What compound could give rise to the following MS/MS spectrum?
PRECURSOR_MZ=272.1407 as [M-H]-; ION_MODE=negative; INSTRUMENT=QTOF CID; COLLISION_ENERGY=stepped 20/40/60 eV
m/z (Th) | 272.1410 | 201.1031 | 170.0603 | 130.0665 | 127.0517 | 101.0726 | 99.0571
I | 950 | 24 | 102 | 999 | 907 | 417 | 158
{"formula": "C15H19N3O2", "smiles": "CCNC(=O)CNC(=O)Cn1cc(C)c2ccccc21", "name": "N-ethyl-2-[2-(3-methyl-1H-indol-1-yl)acetamido]acetamide"}
